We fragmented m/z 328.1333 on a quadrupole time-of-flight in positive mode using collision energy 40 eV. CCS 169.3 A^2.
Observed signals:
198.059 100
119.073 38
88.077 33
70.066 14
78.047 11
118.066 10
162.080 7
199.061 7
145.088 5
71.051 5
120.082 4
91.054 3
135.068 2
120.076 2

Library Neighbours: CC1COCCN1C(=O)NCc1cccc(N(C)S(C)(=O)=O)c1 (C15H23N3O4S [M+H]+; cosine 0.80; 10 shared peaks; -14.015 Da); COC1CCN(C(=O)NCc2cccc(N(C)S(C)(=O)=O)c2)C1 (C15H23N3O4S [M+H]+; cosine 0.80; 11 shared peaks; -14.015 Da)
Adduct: [M+H]+
Formula: C14H21N3O4S
Groups: alcohol, aniline nitrogen, sulfonamide, urea, benzene ring
Name: 1-{[3-(N-methylmethanesulfonamido)phenyl]methyl}-3-[(1s,3s)-3-hydroxycyclobutyl]urea
Smiles: CN(c1cccc(CNC(=O)NC2CC(O)C2)c1)S(C)(=O)=O
